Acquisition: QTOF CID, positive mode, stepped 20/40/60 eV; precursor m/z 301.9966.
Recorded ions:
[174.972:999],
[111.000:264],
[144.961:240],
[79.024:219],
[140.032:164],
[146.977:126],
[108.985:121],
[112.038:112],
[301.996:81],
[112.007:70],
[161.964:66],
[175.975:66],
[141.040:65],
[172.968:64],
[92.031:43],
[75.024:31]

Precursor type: [M+H]+
Candidate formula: C10H8Cl2F3NO2
Elemental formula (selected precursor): C10H9Cl2F3NO2+
Write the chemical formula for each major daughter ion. 140.032 C4H5F3NO+; 112.038 C3H5F3N+; 79.024 C2H3F2N+
Which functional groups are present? amide, benzene ring, trifluoromethyl, aryl chloride
Can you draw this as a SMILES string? O=C(COc1cc(Cl)ccc1Cl)NCC(F)(F)F
